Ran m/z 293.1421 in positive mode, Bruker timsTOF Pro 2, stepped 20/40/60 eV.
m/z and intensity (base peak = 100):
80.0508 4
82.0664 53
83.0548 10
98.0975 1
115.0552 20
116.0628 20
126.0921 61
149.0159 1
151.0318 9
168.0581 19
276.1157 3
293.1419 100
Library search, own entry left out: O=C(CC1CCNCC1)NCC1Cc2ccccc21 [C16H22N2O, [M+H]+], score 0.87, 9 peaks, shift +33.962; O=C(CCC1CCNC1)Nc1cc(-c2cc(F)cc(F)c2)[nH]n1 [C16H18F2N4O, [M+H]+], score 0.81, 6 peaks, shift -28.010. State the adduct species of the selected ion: [M+H]+. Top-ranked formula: C16H21ClN2O. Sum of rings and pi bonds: 7. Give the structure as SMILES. O=C(CC1CCNCC1)NC1(c2ccc(Cl)cc2)CC1.
